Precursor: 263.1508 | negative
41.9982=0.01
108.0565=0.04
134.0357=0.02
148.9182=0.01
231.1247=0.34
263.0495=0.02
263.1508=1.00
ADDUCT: [M-H]-
CANDIDATE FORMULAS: C13H28OS2 (-0.3 ppm), C8H21ClN8 (+1.2 ppm), C13H20N4O2 (-2.1 ppm), C12H24O6 (+3.0 ppm)
FORMULA: C13H20N4O2
NEUTRAL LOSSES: CH4O (methanol) to 231.1247
GROUPS: methoxy; urea; piperidine
SMILES: COC1(C)CCCN(C(=O)Nc2ccnnc2C)C1
INSTRUMENT: Orbitrap ID-X
COLLISION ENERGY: 20% (normalized)
